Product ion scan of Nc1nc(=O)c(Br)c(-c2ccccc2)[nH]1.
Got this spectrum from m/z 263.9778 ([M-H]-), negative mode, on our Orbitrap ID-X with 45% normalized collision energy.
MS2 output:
strong (>30%): 78.9184 [Br-]
medium (5-30%): 41.0141 141.0455 [C9H5N2-]
weak (<5%): 220.9712 [C9H6BrN2-]
